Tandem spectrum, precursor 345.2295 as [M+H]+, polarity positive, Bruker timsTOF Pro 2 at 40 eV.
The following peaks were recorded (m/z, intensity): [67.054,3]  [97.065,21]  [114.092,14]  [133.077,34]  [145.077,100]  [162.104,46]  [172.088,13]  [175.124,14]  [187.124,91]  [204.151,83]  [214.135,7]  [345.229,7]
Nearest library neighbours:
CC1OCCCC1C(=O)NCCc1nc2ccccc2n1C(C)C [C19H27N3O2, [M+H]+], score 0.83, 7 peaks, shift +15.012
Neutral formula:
C19H28N4O2
Which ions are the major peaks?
204.151 C12H18N3+, 187.124 C12H15N2+, 162.104 C9H12N3+, 145.077 C9H9N2+, 133.077 C8H9N2+
Neutral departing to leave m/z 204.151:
C7H11NO2
SMILES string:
CC(C)n1c(CCNC(=O)C(N)C2CCOCC2)nc2ccccc21
